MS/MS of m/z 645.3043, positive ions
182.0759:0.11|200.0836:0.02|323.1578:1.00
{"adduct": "[2M+H]+", "formula": "C17H20F2N2O2", "fragments": "182.0759 C10H10F2N+", "rdbe": "8", "smiles": "O=C(NC1CC=CCC1)N1CC(O)CC1c1ccc(F)c(F)c1", "instrument": "Bruker timsTOF Pro 2", "collision_energy": "40 eV", "ccs": "241.6"}
